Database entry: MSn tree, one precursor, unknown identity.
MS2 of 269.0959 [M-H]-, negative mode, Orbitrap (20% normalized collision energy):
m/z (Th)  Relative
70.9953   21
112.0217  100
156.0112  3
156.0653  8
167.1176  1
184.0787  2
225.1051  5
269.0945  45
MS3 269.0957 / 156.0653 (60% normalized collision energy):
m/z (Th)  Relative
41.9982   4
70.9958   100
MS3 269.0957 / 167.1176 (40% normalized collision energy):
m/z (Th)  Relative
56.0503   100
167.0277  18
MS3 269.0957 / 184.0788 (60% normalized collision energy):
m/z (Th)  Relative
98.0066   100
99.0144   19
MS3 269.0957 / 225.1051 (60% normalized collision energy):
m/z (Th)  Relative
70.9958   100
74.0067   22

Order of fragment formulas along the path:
C12H17N2O3S-, minus CO2 gives C11H17N2OS-
formula	C12H18N2O3S
smiles	CCC(C)C(NC(=O)c1sc(C)nc1C)C(=O)O
